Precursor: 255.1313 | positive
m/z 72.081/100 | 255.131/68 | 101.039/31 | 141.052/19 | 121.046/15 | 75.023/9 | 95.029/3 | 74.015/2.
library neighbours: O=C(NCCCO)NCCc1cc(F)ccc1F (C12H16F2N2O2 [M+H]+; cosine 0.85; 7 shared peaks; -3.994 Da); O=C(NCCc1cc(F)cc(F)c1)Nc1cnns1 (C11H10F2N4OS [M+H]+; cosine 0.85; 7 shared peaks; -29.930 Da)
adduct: [M+H-H2O]+
candidate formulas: C10H19F3N2O3 (-0.7 ppm), C15H22ClFO (+1.0 ppm), C13H18F2N2O2 (+3.5 ppm), C18H21Cl (+5.2 ppm); 19 CHNOPSFCl formulas within 10 ppm
formula: C13H18F2N2O2
precursor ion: C13H17F2N2O+
fragments: 141.052 C8H7F2+, 101.039 C8H5+, 72.081 C4H10N+
smiles: Fc1ccc(F)cc1CCNC(=O)NCC(C)(C)O
instrument: Bruker timsTOF Pro 2
collision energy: stepped 20/40/60 eV
ccs: 153.1
